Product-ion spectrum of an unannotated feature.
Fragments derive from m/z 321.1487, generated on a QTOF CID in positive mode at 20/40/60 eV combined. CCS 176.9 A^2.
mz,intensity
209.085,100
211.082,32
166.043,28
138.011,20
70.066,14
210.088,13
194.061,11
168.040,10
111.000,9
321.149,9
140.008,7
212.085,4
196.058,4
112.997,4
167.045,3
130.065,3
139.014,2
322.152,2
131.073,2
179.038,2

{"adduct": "[M+H]+", "precursor_ion": "C16H22ClN4O+", "formula": "C16H21ClN4O", "smiles": "CC(C)c1nnc(CN2CCN(c3cccc(Cl)c3)CC2)o1"}
